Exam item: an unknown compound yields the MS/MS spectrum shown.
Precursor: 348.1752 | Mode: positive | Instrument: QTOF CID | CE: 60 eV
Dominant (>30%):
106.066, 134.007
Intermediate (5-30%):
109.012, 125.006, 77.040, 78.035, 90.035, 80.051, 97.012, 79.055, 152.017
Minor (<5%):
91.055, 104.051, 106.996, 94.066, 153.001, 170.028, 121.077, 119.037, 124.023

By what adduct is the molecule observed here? [M+H]+
Molecular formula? C18H25N3O2S
Q: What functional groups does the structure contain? secondary amine, sulfonamide, benzene ring, pyridine
Suggested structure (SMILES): CC(C)(C)NS(=O)(=O)c1ccccc1CNC(C)c1ccncc1
